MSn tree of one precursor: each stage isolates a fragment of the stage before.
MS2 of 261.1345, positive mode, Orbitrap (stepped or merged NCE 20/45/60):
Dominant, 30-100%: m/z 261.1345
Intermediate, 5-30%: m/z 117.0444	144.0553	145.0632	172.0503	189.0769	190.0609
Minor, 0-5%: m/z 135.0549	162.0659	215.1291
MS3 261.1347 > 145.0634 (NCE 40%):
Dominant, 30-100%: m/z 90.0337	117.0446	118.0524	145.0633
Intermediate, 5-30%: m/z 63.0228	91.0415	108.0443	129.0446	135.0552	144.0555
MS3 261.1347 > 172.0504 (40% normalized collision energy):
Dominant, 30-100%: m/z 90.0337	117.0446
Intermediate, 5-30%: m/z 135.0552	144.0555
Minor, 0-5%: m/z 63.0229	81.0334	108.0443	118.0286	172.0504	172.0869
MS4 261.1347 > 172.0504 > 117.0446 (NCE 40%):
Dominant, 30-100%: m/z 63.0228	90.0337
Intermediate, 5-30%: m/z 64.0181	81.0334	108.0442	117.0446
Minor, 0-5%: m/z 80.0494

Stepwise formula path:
C13H17N4O2+ -(C5H10NO2)-> C8H7N3+
C13H17N4O2+ -(C4H11NO)-> C9H6N3O+ -(C2HNO)-> C7H5N2+
1. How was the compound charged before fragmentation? [M+H]+
2. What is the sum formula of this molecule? C13H16N4O2
3. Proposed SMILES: CCC(CO)NC(=O)c1ccc2c(N)ncnc2c1
